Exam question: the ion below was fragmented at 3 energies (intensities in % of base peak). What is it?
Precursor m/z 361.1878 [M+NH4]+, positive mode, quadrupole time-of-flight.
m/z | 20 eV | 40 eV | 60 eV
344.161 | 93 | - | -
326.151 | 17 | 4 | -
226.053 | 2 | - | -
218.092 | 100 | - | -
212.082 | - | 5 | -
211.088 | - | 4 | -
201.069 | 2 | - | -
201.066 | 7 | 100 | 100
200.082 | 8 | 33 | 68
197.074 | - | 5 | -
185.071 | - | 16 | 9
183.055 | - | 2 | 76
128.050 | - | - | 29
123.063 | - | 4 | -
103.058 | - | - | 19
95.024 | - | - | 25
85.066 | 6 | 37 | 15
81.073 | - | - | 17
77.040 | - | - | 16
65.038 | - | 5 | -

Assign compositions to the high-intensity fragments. 344.161 C18H22N3O4+; 326.151 C18H20N3O3+; 218.092 C11H12N3O2+; 200.082 C11H10N3O+; 185.071 C11H9N2O+; 183.055 C11H7N2O+; 128.050 C9H6N+; 95.024 C4H3N2O+. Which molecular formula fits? C18H21N3O4. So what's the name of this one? 1-(3-{[2-(oxan-2-yl)acetamido]methyl}phenyl)-1H-pyrazole-3-carboxylic acid. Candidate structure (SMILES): O=C(CC1CCCCO1)NCc1cccc(-n2ccc(C(=O)O)n2)c1.
